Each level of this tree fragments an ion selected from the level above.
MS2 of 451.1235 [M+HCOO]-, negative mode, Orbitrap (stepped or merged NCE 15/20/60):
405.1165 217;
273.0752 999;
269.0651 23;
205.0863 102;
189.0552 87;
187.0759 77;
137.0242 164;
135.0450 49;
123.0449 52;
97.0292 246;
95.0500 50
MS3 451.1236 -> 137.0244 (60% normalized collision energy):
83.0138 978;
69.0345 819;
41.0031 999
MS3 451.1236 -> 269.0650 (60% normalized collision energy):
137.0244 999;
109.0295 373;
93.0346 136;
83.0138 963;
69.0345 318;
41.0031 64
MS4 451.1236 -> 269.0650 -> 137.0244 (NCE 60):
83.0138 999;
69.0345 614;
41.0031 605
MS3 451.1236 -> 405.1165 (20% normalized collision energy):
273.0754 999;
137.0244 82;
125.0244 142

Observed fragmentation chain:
C21H23O11- -(C14H18O8)-> C7H5O3-
C21H23O11- -(C9H10O4)-> C12H13O7- -(C5H8O4)-> C7H5O3-
C21H23O11- -(CH2O2)-> C20H21O9-
What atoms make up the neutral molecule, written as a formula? C20H22O9
SMILES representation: OCC1OC(Oc2cc(O)c3c(c2)OC(c2ccc(O)cc2)C(O)C3)C(O)C1O
